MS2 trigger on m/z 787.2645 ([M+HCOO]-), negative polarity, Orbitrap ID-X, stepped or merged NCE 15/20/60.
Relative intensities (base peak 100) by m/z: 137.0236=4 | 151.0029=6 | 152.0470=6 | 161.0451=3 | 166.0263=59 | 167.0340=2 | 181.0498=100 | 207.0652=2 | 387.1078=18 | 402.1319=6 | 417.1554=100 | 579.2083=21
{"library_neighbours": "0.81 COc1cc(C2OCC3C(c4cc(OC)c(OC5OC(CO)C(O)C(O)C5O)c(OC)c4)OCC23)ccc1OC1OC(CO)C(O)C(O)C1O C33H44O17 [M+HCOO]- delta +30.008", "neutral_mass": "742.2684", "formula": "C34H46O18", "fragments": "579.2083 C28H35O13-, 417.1554 C22H25O8-, 181.0498 C9H9O4-, 152.0470 C8H8O3-", "rdbe": "12", "class": "Lignan glycosides", "np_class": "Shikimates and Phenylpropanoids > Lignans > Furofuranoid lignans", "smiles": "O(C)c1cc(C2OCC3C(c4cc(OC)c(OC5OC(CO)C(O)C(O)C5O)c(OC)c4)OCC23)cc(OC)c1OC1OC(CO)C(O)C(O)C1O", "name": "Liriodendrin", "reported_from": "Eleutherococcus senticosus, Viscum album, Kalopanax septemlobus, Sargentodoxa cuneata, among others"}
